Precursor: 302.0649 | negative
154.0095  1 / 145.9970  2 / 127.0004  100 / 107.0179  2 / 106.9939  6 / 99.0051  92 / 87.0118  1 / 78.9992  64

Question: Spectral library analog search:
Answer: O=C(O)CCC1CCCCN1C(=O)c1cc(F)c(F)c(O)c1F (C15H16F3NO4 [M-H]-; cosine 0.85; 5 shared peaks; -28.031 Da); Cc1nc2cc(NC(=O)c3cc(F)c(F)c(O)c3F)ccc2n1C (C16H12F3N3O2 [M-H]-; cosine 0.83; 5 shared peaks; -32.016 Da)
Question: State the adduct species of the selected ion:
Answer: [M-H]-
Question: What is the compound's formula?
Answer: C13H12F3NO4
Question: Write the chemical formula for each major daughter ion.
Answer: 127.0004 C6HF2O-, 99.0051 C5HF2-
Question: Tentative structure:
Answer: CC1CN(C(=O)c2cc(F)c(F)c(O)c2F)CC1C(=O)O
Question: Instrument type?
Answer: Bruker timsTOF Pro 2
Question: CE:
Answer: 60 eV
Question: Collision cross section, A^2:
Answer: 163.0
